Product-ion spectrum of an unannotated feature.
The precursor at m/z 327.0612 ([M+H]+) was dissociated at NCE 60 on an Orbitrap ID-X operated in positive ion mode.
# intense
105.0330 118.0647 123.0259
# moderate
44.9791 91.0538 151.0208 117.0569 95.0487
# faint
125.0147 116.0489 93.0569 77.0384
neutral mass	326.0548
precursor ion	C17H15N2OS2+
diagnostic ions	105.0330 = benzoyl
formula	C17H14N2OS2
rdbe	12
smiles	Cc1ccccc1-c1nsc(SCC(=O)c2ccccc2)n1
